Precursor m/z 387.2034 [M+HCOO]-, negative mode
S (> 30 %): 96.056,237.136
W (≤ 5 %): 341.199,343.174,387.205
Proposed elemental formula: C19H26N4O2. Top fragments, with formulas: 341.199 C19H25N4O2-; 237.136 C11H17N4O2-; 96.056 C4H6N3-. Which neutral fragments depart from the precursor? CH2O2 (formic acid from the adduct) to 341.199. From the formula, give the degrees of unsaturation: 9. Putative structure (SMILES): O=C(NCc1nccn1CCc1ccccc1)NC1CCCCC1O. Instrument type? Bruker timsTOF Pro 2. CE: 20/40/60 eV combined. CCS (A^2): 193.6.
